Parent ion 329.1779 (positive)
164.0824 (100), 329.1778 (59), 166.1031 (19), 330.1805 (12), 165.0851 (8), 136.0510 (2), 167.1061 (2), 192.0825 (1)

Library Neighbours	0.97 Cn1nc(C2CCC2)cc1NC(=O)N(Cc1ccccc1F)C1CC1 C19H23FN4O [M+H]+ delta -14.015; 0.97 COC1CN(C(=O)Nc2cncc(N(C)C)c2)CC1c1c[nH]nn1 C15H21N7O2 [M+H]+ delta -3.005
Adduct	[M+H]+
Candidate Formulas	C15H22F2N4O2 (-1.4 ppm), C18H21FN4O (+2.1 ppm), C10H20N10O3 (-4.1 ppm), C18H24N4S (-4.7 ppm), C11H26FN4O4P (+9.3 ppm); 39 CHNOPSFCl formulas within 10 ppm
Formula	C18H21FN4O
Fragments	166.1031 C10H13FN+, 164.0824 C8H10N3O+
Smiles	Cc1cc(F)cc2c1CN(C(=O)Nc1cn(C)nc1C1CC1)CC2
Instrument	Bruker timsTOF Pro 2
Collision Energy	20 eV
Ccs	186.7
